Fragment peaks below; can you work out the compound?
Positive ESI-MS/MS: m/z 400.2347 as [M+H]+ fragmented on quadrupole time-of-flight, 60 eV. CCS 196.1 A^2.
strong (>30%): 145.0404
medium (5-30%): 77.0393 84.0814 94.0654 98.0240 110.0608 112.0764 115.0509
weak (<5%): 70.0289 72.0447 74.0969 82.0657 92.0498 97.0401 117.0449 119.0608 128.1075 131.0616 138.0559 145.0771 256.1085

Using [M+H]+, the arithmetic 400.2347 - 1.0073 gives 399.2274 Da for M.
Within 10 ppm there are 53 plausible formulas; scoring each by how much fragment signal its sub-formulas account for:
C21H29N5O3 +1.0 ppm, 100%
C18H30FN5O4 -1.9 ppm, 99%
C15H30N9O2P +3.5 ppm, 99%
Fragments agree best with C21H29N5O3, which has 10 rings plus double bonds and a +1.0 ppm error.
Subformula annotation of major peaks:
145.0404 C8H5N2O+, loss of C13H25N3O2
112.0764 C6H10NO+, loss of C15H20N4O2
98.0240 C4H4NO2+, loss of C17H26N4O
84.0814 C5H10N+, loss of C16H20N4O3; tetrahydropyridinium (piperidine type)
77.0393 C6H5+, loss of C15H25N5O3; phenyl
Fragment-to-structure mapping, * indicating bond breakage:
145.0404 *c1nc(-c2ccccc2)no1
112.0764 *CC(=O)NC(C)CC
98.0240 *C(=O)CCNC(*)=O
84.0814 *C1CCN(*)CC1
These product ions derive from CCC(C)NC(=O)CCNC(=O)N1CCC(c2nc(-c3ccccc3)no2)CC1, molecular formula C21H29N5O3.
